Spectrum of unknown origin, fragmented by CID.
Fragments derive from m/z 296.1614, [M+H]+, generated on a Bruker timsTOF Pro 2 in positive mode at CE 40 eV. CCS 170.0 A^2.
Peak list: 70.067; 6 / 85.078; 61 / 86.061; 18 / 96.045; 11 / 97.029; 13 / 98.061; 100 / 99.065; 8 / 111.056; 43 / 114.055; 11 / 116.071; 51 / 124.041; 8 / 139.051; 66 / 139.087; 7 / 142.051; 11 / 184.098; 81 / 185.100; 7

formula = C14H21N3O4
smiles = CCCc1noc(CCCC(=O)N2CCC(C(=O)O)C2)n1
